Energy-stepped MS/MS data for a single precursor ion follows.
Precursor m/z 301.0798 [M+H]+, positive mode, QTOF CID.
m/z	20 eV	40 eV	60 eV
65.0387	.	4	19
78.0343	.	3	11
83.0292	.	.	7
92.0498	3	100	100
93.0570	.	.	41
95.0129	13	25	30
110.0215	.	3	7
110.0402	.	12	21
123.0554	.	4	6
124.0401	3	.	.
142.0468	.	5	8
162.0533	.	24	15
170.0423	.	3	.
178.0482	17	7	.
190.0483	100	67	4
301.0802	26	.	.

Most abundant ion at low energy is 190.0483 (C8H7F3NO+); at high energy it is 92.0498 (C6H6N+).
{"formula": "C13H11F3N2O3", "smiles": "O=C(NCc1cccnc1OCC(F)(F)F)c1ccoc1", "name": "N-{[2-(2,2,2-trifluoroethoxy)pyridin-3-yl]methyl}furan-3-carboxamide"}
